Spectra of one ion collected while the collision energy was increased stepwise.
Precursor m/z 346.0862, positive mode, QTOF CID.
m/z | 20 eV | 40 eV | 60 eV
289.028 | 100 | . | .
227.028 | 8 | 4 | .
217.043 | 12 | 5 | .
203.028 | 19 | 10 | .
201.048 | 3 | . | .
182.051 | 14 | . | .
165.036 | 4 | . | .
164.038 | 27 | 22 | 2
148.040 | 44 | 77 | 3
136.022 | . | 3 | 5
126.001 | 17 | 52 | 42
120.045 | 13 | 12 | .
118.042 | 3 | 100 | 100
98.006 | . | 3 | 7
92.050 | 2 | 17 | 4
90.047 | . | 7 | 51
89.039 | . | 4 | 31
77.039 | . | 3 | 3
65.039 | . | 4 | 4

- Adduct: [M+H]+
- Major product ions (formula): 289.028 C13H9N2O4S+, 217.043 C11H9N2OS+, 203.028 C10H7N2OS+, 182.051 C8H10N2OS+, 148.040 C8H6NO2+, 126.001 C5H4NOS+, 120.045 C7H6NO+, 92.050 C6H6N+
- Molecular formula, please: C16H15N3O4S
- In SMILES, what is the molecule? Cc1ccc([N+](=O)[O-])c(C(=O)Nc2sccc2C(=O)NC2CC2)c1
